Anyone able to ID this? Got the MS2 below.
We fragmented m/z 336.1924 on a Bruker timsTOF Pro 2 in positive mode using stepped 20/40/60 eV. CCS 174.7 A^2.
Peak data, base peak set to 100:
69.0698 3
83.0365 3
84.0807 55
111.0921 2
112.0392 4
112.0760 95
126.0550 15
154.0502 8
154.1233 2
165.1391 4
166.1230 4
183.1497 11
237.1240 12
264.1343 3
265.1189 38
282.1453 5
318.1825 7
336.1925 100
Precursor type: [M+H]+. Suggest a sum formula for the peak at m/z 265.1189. C13H17N2O4+. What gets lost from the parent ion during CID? H2O (water) to 318.1825. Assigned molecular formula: C17H25N3O4. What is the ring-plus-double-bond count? 7. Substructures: amide, methoxy, piperidine. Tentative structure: COc1cc(CCC(=O)N2CCCC(C(=O)NCC3CC3)C2)on1.
